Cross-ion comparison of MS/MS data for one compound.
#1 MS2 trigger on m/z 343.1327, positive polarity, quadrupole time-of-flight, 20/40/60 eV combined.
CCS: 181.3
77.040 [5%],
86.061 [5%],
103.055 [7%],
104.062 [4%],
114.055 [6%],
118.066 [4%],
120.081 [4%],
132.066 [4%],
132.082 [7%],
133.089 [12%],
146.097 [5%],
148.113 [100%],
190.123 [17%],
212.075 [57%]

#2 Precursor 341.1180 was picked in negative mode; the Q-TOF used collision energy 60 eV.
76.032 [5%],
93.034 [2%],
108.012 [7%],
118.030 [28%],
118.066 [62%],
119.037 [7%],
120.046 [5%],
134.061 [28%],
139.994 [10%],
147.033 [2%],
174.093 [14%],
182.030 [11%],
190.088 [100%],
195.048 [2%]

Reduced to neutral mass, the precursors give 342.1254 from 343.1327 as [M+H]+, 342.1253 from 341.1180 as [M-H]-.
FORMULA	C15H22N2O5S
FRAGMENTS	from the [M+H]+ precursor, 212.075 C10H14NO2S+, 190.123 C12H16NO+, 132.082 C9H10N+, 114.055 C5H8NO2+, 103.055 C8H7+
SMILES	CC(NC(=O)C(C)(C)C(=O)O)c1ccc(S(=O)(=O)N(C)C)cc1
